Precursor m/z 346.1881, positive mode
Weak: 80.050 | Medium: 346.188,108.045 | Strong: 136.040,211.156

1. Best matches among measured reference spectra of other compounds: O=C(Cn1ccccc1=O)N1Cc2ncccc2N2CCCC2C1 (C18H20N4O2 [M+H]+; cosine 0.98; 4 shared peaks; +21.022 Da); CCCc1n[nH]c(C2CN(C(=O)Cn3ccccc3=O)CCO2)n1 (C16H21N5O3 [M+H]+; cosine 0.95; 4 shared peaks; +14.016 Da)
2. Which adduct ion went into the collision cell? [M+H]+
3. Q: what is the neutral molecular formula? C17H23N5O3
4. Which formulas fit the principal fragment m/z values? 211.156 C10H19N4O+, 136.040 C7H6NO2+, 108.045 C6H6NO+
5. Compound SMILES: CC(C)(C)c1n[nH]c(C2CN(C(=O)Cn3ccccc3=O)CCO2)n1
6. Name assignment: 1-{2-[2-(3-tert-butyl-1H-1,2,4-triazol-5-yl)morpholin-4-yl]-2-oxoethyl}-1,2-dihydropyridin-2-one
7. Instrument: Bruker timsTOF Pro 2
8. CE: 20 eV
9. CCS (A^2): 176.1
